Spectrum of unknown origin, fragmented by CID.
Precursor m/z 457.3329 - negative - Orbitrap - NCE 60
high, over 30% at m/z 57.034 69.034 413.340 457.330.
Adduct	[M-H]-
Neutral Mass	458.3396
Precursor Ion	C29H45O4-
Fragments	413.340 C28H45O2-, 69.034 C4H5O-, 57.034 C3H5O-
Neutral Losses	CO2 (carbon dioxide) to 413.340
Formula	C29H46O4
Rdbe	7
Class	Oxosteroids
Groups	carboxylic acid, ketone, alcohol, steroid-type tetracycle
Name	Platanic acid
Smiles	C12CCC3(C)C(CCC4C5C(C(C)=O)CCC5(C(=O)O)CCC43C)C1(C)CCC(O)C2(C)C
Reported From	Melaleuca ericifolia, Melaleuca leucadendra
